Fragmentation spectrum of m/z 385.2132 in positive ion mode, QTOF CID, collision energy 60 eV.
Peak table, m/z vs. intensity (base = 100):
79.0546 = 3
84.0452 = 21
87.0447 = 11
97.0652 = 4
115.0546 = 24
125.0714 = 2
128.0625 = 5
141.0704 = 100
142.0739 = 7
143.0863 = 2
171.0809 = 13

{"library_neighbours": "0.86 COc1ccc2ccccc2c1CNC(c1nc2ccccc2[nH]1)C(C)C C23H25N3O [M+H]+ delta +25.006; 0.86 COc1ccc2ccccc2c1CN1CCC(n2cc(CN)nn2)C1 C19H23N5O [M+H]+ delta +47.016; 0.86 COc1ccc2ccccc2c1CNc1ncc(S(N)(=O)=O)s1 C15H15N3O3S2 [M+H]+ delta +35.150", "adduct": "[M+H]+", "candidate_formulas": "C23H24N6 (-0.8 ppm), C12H29FN8O3S (-2.1 ppm), C22H28N2O4 (+2.6 ppm), C17H37ClN2OS2 (+6.1 ppm), C12H30Cl2N10 (+7.1 ppm); 62 CHNOPSFCl formulas within 10 ppm", "formula": "C22H28N2O4", "fragments": "171.0809 C12H11O+, 141.0704 C11H9+, 115.0546 C9H7+, 87.0447 C4H7O2+, 84.0452 C4H6NO+", "smiles": "COc1ccc2ccccc2c1CNC(=O)N1CC(C)OC2(CCOCC2)C1"}
